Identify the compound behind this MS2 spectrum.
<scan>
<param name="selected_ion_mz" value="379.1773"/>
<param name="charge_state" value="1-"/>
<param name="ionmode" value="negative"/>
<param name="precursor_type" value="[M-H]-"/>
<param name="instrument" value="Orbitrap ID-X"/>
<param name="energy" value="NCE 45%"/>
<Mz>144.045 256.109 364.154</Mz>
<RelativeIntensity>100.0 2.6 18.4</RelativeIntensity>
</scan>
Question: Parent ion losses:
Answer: CH3 (a methyl radical) to 364.154
Question: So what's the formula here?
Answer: C21H24N4O3
Question: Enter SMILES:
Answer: COc1ccc2[nH]cc(CC(=O)N3CCN(C(=O)c4cccn4C)CC3)c2c1
